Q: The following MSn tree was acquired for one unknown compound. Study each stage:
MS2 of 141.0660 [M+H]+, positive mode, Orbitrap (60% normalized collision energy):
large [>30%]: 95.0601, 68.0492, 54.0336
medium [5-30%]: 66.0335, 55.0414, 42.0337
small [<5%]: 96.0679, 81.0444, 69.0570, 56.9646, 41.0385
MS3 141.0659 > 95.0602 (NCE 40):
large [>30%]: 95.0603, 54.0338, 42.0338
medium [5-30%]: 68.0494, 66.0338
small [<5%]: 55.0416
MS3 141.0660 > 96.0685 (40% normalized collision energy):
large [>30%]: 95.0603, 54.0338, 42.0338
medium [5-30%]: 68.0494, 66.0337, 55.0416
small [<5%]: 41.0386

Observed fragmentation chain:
C6H9N2O2+ -(CH2O2)-> C5H7N2+
C6H9N2O2+ -(CHO2)-> C5H8N2+
Formula: C6H8N2O2
Name: 2-(1-methyl-1H-pyrazol-4-yl)acetic acid
Smiles: c1c(CC(=O)O)cnn1C
